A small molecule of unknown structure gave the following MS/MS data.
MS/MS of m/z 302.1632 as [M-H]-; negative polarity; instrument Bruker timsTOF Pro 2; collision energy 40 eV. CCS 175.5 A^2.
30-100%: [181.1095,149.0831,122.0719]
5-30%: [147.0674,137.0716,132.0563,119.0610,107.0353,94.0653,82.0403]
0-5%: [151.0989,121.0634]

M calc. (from [M-H]-): 302.1632 + 1.0073 = 303.1705 Da
Elemental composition C15H21N5O2 (+3.1 ppm, RDBE 8), picked from 15 formulas within 10 ppm.
Diagnostic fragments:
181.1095 C8H13N4O-, loss of C7H7NO
149.0831 C7H9N4-, loss of C8H11NO2
147.0674 C7H7N4-, loss of C8H13NO2
137.0716 C7H9N2O-, loss of C8H11N3O
132.0563 C7H6N3-, loss of C8H14N2O2
122.0719 C6H8N3-, loss of C9H12N2O2
119.0610 C7H7N2-, loss of C8H13N3O2
107.0353 C4H3N4-, loss of C11H17NO2
82.0403 C3H4N3-, loss of C12H16N2O2
Structural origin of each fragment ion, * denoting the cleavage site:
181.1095 *N1CC(OC)CC1c1nc(C)n[nH]1
149.0831 *C1CC(c2nc(C)n[nH]2)N(*)C1
147.0674 *C1CC(c2nc(C)n[nH]2)N(*)C1
137.0716 *N(*)C(=O)c1[nH]c(C)cc1C
The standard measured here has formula C15H21N5O2 and structure COC1CC(c2nc(C)n[nH]2)N(C(=O)c2[nH]c(C)cc2C)C1.
Similar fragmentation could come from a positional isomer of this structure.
